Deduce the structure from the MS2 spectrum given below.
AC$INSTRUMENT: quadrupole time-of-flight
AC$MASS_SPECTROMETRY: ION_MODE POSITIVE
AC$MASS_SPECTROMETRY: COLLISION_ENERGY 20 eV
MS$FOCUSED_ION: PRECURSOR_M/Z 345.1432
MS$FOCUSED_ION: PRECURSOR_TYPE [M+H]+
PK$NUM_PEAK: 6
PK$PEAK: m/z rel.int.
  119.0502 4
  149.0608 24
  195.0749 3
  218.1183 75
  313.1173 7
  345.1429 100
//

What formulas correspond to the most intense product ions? 313.1173 C15H16F3N2O2+. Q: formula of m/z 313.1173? C15H16F3N2O2+. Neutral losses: CH4O (methanol) to 313.1173. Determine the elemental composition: C16H19F3N2O3. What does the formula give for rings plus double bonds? 7. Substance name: methyl 3-({2-[(2,2,2-trifluoroethyl)carbamoyl]pyrrolidin-1-yl}methyl)benzoate. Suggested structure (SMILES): C1CCC(C(=O)NCC(F)(F)F)N1Cc1cccc(C(=O)OC)c1.
